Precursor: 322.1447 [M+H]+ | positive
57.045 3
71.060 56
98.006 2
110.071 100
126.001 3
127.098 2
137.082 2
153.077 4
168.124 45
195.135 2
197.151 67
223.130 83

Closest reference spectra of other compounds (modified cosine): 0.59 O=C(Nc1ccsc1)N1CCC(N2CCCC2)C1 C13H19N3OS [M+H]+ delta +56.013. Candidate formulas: C14H25Cl2N3O (-0.1 ppm), C13H19N7OS (+0.8 ppm), C8H19F4N7S (+4.8 ppm); 23 CHNOPSFCl formulas within 5 ppm. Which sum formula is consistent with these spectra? C13H19N7OS. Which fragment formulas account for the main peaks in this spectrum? 223.130 C9H15N6O+, 197.151 C8H17N6+, 168.124 C7H14N5+, 126.001 C5H4NOS+, 57.045 C2H5N2+. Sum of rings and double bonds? 8. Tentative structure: CN(C)c1nc(CNC(=O)Nc2cccs2)nc(N(C)C)n1. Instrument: Orbitrap ID-X. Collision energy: NCE 60%.
